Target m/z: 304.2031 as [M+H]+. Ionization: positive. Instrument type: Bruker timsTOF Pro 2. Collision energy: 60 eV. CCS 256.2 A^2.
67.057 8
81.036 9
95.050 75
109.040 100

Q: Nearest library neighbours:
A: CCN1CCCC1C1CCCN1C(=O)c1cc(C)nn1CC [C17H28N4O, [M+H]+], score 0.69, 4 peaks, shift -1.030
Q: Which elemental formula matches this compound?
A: C17H25N3O2
Q: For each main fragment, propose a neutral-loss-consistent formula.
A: 109.040 C5H5N2O+, 95.050 C6H7O+
Q: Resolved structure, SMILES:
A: CCC(CC)n1nc(C(=O)N(C)Cc2ccoc2C)cc1C
